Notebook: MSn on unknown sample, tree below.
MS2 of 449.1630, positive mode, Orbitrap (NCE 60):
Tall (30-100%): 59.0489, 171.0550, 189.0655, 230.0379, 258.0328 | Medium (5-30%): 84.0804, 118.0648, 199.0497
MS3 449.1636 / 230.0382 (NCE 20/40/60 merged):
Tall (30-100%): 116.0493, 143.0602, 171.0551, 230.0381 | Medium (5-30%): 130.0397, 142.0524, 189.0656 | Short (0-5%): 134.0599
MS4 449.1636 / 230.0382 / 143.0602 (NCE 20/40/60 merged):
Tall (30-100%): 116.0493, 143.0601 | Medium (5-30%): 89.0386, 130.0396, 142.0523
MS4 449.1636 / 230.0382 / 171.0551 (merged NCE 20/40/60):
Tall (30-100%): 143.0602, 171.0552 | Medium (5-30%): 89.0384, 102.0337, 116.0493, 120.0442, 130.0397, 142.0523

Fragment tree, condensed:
C24H25N4O3S+, minus C13H17NO2 gives C11H8N3OS+, minus CHNS gives C10H7N2O+
1. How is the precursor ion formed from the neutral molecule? [M+H]+
2. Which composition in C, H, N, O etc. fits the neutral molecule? C24H24N4O3S
3. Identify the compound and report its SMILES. COCCn1c(SCC(=O)N2CCCc3ccccc32)nc2c([nH]c3ccccc32)c1=O
